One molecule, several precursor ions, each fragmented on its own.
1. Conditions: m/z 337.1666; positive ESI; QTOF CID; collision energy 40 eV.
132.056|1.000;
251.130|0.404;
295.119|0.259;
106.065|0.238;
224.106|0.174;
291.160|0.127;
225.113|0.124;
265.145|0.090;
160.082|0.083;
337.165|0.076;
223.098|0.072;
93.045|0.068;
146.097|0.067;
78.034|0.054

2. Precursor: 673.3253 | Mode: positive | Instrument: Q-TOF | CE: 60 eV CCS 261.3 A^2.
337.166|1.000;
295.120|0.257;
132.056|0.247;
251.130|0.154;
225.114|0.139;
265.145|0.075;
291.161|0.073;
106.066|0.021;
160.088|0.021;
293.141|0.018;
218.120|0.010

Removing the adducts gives 336.1593 from 337.1666 as [M+H]+; 336.1590 from 673.3253 as [2M+H]+.
Formula: C19H20N4O2
Fragments: from the [2M+H]+ precursor, 337.166 C19H21N4O2+, 295.120 C16H15N4O2+, 251.130 C15H15N4+, 225.114 C13H13N4+, 132.056 C7H6N3+
Smiles: C=CCOC(C)C(=O)Nc1ccc(Cc2nnc3ccccn23)cc1
